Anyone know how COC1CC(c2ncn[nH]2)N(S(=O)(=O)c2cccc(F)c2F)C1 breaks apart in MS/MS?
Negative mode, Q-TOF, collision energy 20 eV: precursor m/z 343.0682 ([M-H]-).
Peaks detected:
{136.039, 8% | 200.061, 15% | 201.067, 13% | 207.065, 32% | 207.070, 35% | 207.079, 6% | 227.075, 100% | 298.084, 58% | 323.063, 48%}
CCS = 238.8
